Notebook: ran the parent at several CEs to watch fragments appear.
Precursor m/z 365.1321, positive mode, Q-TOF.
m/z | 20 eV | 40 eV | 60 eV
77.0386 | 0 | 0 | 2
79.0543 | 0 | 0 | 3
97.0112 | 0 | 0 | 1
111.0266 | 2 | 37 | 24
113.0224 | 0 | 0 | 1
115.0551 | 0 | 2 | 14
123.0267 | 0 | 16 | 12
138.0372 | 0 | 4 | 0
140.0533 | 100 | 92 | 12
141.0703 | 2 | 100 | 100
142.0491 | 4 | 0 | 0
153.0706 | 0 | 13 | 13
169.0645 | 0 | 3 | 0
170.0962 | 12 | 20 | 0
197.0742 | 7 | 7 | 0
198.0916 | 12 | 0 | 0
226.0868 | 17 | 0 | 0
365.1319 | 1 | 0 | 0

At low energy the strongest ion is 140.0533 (C7H10NS+), but at high energy 141.0703 (C11H9+) outgrows it.
Adduct: [M+H]+
Fragments: 226.0868 C14H12NO2+, 198.0916 C13H12NO+, 170.0962 C12H12N+, 153.0706 C12H9+, 141.0703 C11H9+, 140.0533 C7H10NS+, 123.0267 C7H7S+, 111.0266 C6H7S+
Formula: C21H20N2O2S
Smiles: O=C(Cc1cccc2ccccc12)NCC(=O)N1CCc2sccc2C1
